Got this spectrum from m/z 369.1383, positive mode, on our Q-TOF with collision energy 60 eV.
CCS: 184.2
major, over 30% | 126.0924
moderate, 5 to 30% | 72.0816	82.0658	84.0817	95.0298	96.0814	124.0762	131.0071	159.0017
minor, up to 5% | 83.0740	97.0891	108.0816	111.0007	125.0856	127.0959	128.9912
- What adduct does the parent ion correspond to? [M+H]+
- What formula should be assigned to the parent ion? C18H23ClFN2O3+
- Peak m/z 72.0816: C4H10N+
- what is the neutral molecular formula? C18H22ClFN2O3
- Groups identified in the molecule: amide, benzene ring, piperidine, pyrrolidine, aryl fluoride, aryl chloride
- Tentative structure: O=C(COc1c(F)cccc1Cl)N1CCC(C(=O)N2CCCC2)CC1
